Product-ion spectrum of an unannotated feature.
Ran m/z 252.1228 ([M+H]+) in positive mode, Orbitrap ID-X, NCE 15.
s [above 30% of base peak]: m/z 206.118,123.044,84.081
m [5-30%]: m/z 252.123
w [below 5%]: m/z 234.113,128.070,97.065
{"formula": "C13H17NO4", "smiles": "Cc1cc(C)c(C(=O)N2CCCCC2C(=O)O)o1"}
